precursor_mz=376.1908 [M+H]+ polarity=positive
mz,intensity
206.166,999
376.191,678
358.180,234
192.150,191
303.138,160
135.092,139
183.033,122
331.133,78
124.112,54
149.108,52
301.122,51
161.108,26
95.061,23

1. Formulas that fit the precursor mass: C19H26ClN5O (+2.5 ppm), C12H28F2N5O4P (-3.1 ppm), C16H30ClN5OS (-6.5 ppm); 65 CHNOPSFCl formulas within 10 ppm
2. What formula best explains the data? C19H26ClN5O
3. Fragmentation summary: 358.180 C19H25ClN5+; 303.138 C16H20ClN4+; 206.166 C12H20N3+; 192.150 C11H18N3+; 135.092 C8H11N2+
4. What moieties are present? amide; tertiary amine; pyridine; piperidine; pyrazole; aryl chloride
5. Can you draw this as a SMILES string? CCN1CCCC(CN(C)C(=O)c2ccc(Cl)cn2)C1c1cnn(C)c1
6. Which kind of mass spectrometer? Bruker timsTOF Pro 2
7. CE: 20 eV
8. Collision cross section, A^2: 191.2
